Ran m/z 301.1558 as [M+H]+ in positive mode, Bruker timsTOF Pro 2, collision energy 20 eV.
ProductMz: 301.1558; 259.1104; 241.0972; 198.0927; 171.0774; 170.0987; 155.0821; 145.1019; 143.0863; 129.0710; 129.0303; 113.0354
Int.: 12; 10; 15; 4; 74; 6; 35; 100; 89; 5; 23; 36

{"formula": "C17H20N2O3", "smiles": "CC(C)N1C(=O)C(=O)N(CC2CCc3ccccc3C2)C1=O"}
